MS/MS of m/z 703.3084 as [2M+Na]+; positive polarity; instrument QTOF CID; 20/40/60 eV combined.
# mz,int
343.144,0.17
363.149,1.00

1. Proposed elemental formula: C17H22F2N2O3
